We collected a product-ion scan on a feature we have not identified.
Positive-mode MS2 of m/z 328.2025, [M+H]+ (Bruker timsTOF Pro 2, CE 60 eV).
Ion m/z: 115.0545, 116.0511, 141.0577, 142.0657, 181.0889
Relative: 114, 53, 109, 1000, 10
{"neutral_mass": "327.1947", "precursor_ion": "C19H26N3O2+", "fragments": "142.0657 C10H8N+; 141.0577 C10H7N+", "formula": "C19H25N3O2", "rdbe": "9", "groups": "amide; secondary amine; benzene ring; pyridine; morpholine", "smiles": "CC(C)C(NCc1cccc2cccnc12)C(=O)N1CCOCC1", "name": "3-methyl-1-(morpholin-4-yl)-2-{[(quinolin-8-yl)methyl]amino}butan-1-one"}
